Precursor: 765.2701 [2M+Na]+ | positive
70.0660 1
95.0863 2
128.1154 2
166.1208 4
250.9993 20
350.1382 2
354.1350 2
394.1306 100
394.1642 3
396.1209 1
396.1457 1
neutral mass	371.1403
formula	C17H25NO6S
fragments	394.1306 C17H25NNaO6S+; 166.1208 C8H17NNaO+
smiles	CC1(C)C(NS(=O)(=O)c2ccc(OC)cc2CC(=O)O)C(C)C1OC
instrument	Bruker timsTOF Pro 2
collision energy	60 eV
ccs	277.5
